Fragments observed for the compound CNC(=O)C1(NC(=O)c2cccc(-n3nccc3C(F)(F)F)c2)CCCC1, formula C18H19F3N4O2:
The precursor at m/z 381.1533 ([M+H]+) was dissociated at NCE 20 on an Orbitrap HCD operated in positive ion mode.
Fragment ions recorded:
strong (>30%): 322.116 [C16H15F3N3O+]
medium (5-30%): 239.043 [C11H6F3N2O+] 350.111 [C17H15F3N3O2+]
